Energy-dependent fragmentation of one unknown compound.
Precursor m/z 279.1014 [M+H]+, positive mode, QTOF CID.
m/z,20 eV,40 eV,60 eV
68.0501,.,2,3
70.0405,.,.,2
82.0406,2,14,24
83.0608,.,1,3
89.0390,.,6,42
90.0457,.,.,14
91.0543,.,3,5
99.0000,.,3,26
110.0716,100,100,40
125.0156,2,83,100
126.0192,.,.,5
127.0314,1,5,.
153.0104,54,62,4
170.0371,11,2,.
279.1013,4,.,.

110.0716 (C5H8N3+) rules the low-energy spectrum, and 125.0156 (C7H6Cl+) rules the high-energy one.
Question: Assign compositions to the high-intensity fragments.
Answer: 170.0371 C8H9ClNO+; 153.0104 C8H6ClO+; 125.0156 C7H6Cl+; 110.0716 C5H8N3+; 89.0390 C7H5+
Question: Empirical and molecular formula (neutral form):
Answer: C13H15ClN4O
Question: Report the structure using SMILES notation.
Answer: c1cc(C)c(C(=O)NC(C)(C)c2nnc[nH]2)cc1Cl
